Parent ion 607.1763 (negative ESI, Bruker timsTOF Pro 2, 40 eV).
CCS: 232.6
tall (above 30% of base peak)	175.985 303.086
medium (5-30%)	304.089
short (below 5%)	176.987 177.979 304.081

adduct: [2M-H]-
formula: C12H20N2O3S2
precursor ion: C24H39N4O6S4-
fragments: 175.985 C5H6NO2S2-
rdbe: 4
name: N-(3,3-dimethylbutan-2-yl)-4-(methylsulfamoyl)thiophene-2-carboxamide
smiles: CC(C)(C)C(C)NC(=O)c1cc(S(=O)(=O)NC)cs1
